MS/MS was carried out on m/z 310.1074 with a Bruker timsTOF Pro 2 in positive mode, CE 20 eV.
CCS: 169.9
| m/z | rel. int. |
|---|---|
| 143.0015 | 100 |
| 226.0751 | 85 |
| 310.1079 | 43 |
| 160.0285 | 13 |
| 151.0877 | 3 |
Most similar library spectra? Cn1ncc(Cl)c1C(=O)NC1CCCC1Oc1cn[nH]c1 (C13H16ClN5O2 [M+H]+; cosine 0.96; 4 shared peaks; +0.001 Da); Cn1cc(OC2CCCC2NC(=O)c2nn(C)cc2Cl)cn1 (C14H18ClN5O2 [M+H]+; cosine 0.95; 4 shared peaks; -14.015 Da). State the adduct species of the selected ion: [M+H]+. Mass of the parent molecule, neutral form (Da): 309.0993. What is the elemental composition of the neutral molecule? C13H16ClN5O2. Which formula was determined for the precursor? C13H17ClN5O2+. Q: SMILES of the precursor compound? Clc1cn(C)nc1C(=O)NC1CCCC1Oc1cn[nH]c1. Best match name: 4-chloro-1-methyl-N-[(1S,2R)-2-(1H-pyrazol-4-yloxy)cyclopentyl]-1H-pyrazole-3-carboxamide.
